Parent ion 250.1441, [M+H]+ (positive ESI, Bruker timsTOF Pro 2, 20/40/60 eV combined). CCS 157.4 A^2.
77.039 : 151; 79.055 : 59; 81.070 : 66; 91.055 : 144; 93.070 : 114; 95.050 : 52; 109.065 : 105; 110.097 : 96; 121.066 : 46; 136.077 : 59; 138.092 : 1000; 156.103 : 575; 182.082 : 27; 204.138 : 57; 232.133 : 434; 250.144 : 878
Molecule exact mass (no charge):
249.1365
Formulas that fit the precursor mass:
C14H19NO3 (+1.3 ppm), C7H19N7OS (-1.4 ppm), C9H20ClN5O (+4.8 ppm), C8H20N5O2P (+5.5 ppm), C12H16FN5 (-8.6 ppm); 8 CHNOPSFCl formulas within 10 ppm
Formula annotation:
C14H19NO3
Precursor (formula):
C14H20NO3+
Peak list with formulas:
232.133 C14H18NO2+, 156.103 C8H14NO2+, 138.092 C8H12NO+, 91.055 C7H7+, 77.039 C6H5+
Assigned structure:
O=C(O)C1CC12CCN(C(=O)C1CC=CC1)CC2
